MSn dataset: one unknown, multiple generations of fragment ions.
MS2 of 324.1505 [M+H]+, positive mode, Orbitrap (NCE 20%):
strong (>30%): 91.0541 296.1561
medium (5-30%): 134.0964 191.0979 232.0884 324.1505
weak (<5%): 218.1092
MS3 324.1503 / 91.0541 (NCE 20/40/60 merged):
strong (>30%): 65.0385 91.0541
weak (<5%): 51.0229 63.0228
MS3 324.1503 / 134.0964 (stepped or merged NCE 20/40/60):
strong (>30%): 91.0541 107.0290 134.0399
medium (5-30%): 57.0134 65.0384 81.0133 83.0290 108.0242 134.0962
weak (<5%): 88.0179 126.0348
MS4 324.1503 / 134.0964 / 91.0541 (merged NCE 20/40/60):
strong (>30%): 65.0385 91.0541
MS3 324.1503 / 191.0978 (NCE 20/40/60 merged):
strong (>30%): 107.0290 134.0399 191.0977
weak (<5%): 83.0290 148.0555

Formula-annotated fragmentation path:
C19H19FN3O+, minus C12H12FN3O gives C7H7+
C19H19FN3O+, minus C10H7FN2O gives C9H12N+, minus C2H5N gives C7H7+
C19H19FN3O+, minus C8H7NO gives C11H12FN2+
1. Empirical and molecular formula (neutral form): C19H18FN3O
2. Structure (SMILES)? N#Cc1ccc(CN2CCN(Cc3ccccc3)C(=O)C2)c(F)c1
